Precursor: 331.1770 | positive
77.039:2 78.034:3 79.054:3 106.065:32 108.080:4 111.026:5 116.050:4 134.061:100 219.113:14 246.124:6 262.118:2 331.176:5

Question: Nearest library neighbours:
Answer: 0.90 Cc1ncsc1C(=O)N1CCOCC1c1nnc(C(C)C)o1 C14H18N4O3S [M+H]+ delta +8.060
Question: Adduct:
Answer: [M+H]+
Question: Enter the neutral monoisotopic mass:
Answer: 330.1692
Question: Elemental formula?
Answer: C17H22N4O3
Question: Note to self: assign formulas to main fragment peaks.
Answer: 219.113 C12H15N2O2+; 134.061 C8H8NO+; 116.050 C8H6N+; 108.080 C7H10N+; 106.065 C7H8N+
Question: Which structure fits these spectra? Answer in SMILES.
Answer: CCc1cnccc1C(=O)N1CCOC(c2noc(C(C)C)n2)C1
Question: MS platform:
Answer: Bruker timsTOF Pro 2
Question: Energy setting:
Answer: 40 eV
Question: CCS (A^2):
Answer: 183.8
